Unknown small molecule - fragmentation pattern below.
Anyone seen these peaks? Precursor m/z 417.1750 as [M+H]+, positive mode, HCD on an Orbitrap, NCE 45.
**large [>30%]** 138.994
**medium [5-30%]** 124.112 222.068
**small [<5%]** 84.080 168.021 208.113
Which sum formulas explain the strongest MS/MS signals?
222.068 C12H13ClNO+; 124.112 C8H14N+; 84.080 C5H10N+
Ion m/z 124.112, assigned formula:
C8H14N+
Identify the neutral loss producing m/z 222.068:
C11H14FNO
Which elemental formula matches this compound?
C23H26ClFN2O2
Structure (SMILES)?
O=C(c1ccc(Cl)cc1)N1CCC(N2CCC(Oc3ccccc3F)CC2)CC1
